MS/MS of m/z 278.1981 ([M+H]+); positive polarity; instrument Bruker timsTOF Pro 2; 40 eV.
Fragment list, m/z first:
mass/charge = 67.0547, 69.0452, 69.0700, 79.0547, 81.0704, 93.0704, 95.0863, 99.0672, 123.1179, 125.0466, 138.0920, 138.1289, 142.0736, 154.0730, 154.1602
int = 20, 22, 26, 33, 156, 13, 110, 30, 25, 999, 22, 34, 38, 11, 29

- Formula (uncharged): C14H23N5O
- Assign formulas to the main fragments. 142.0736 C4H8N5O+, 138.1289 C9H16N+, 125.0466 C4H5N4O+, 95.0863 C7H11+, 81.0704 C6H9+, 79.0547 C6H7+
- In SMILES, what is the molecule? CC(C)C1N(C(=O)Nc2cn(C)nn2)CC12CCCC2
